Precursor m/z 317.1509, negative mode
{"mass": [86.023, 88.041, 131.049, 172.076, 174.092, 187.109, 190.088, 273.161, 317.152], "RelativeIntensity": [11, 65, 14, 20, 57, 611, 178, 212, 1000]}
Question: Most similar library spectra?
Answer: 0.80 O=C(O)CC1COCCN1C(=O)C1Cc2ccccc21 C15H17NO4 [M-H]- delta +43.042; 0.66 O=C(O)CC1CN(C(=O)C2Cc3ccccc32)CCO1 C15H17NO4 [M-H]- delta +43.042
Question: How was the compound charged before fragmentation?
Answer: [M-H]-
Question: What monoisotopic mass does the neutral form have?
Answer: 318.1580
Question: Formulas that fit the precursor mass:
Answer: C17H22N2O4 (+0.7 ppm), C17H28ClFS (-0.8 ppm), C18H23FN2S (+5.0 ppm); 35 CHNOPSFCl formulas within 10 ppm
Question: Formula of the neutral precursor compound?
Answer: C17H22N2O4
Question: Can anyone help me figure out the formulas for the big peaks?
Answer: 273.161 C16H21N2O2-, 190.088 C11H12NO2-, 187.109 C8H15N2O3-
Question: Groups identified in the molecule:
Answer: carboxylic acid; amide; tertiary amine; benzene ring; morpholine
Question: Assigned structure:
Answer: O=C(O)CN(C)CC1CN(C(=O)C2Cc3ccccc32)CCO1
Question: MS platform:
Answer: Bruker timsTOF Pro 2
Question: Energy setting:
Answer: 20 eV
Question: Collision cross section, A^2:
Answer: 179.3
